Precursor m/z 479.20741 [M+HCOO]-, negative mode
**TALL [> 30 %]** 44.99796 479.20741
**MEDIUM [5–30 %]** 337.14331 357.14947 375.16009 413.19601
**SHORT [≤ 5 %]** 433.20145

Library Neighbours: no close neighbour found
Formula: C24H31FO6
Class: Hydroxysteroids
Smiles: CC1(C)OC2CC3C4CCC5=CC(=O)C=CC5(C)C4(F)C(O)CC3(C)C2(C(=O)CO)O1
Name: Triamcinolone acetonide
Instrument: Orbitrap ID-X
Collision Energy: NCE 20%
